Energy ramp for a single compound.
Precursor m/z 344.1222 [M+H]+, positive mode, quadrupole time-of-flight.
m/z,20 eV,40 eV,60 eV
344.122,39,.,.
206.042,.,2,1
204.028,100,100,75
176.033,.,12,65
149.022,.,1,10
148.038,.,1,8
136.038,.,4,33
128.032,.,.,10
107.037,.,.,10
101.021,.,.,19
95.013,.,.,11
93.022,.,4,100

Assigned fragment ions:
204.028 C8H5F3NO2+; 176.033 C7H5F3NO+; 101.021 C2H4F3O+
Molecular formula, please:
C15H16F3N3O3
Molecular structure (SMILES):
C1CCN(C(=O)c2ccc(OCC(F)(F)F)nc2)C2CNC(=O)C12
